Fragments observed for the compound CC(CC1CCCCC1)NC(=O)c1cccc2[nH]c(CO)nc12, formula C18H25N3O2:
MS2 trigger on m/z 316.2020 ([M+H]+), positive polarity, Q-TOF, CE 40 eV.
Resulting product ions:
#1 102.035 | 26 "C7H4N+"
#2 129.046 | 61 "C8H5N2+"
#3 156.057 | 120 "C9H6N3+"
#4 157.040 | 999 "C9H5N2O+"
#5 174.067 | 44 "C9H8N3O+"
#6 175.051 | 992 "C9H7N2O2+"
#7 193.062 | 40
CCS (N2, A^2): 187.7
